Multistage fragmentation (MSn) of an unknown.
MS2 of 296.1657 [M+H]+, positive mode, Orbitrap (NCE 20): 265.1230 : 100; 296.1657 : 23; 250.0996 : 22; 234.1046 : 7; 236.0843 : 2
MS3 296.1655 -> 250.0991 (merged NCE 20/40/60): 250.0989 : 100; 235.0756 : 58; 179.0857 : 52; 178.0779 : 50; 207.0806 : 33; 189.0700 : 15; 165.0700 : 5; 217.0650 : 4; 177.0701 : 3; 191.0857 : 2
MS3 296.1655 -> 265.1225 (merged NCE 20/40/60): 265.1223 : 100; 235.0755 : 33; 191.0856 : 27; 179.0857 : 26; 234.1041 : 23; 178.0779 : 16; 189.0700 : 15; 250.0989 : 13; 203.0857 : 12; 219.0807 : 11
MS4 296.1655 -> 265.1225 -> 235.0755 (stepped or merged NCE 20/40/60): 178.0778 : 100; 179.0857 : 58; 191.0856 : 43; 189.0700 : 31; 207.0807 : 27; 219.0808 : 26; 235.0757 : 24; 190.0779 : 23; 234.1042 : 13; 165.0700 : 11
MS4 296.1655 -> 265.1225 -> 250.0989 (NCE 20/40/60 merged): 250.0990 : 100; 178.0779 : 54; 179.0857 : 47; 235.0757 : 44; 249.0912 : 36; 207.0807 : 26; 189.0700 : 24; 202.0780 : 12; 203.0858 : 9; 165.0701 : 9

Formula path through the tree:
C19H22NO2+ -(C2H8N)-> C17H14O2+
C19H22NO2+ -(CH5N)-> C18H17O2+ -(C2H6)-> C16H11O2+
C19H22NO2+ -(CH5N)-> C18H17O2+ -(CH3)-> C17H14O2+
FORMULA: C19H21NO2
NAME: Nuciferine
SMILES: COc1cc2c3c(c1OC)-c1ccccc1CC3N(C)CC2
